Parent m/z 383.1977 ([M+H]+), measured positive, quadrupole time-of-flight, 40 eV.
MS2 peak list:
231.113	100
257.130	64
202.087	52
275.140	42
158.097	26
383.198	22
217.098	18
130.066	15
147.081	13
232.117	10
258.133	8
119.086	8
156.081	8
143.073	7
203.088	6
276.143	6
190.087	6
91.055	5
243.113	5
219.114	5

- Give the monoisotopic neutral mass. 382.1893
- Ion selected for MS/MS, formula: C22H27N2O4+
- What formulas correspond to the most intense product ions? 275.140 C15H19N2O3+, 257.130 C15H17N2O2+, 231.113 C13H15N2O2+, 217.098 C12H13N2O2+, 202.087 C12H12NO2+, 158.097 C11H12N+, 147.081 C10H11O+, 130.066 C9H8N+
- How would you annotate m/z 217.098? C12H13N2O2+
- The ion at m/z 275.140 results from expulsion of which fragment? C7H8O
- Which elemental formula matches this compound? C22H26N2O4
- Ring/double-bond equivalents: 11
- Which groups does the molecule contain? alcohol; tertiary amine; carbamate; benzene ring
- Structure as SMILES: Cc1ccccc1OCC(O)CN1CCc2c(cccc2N2CCOC2=O)C1
- Substance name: 3-{2-[2-hydroxy-3-(2-methylphenoxy)propyl]-1,2,3,4-tetrahydroisoquinolin-5-yl}-1,3-oxazolidin-2-one
